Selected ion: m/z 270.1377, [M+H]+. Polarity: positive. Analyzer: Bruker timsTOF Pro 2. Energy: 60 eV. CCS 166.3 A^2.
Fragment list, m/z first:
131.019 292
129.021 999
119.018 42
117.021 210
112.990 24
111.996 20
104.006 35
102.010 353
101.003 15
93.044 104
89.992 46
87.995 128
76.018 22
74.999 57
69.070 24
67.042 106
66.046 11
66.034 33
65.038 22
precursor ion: C13H21ClN3O+
formula: C13H20ClN3O
rdbe: 5
groups: amide, pyrazole, aryl chloride
smiles: Cc1c(Cl)cnn1CC(=O)NC1CCCCC1C
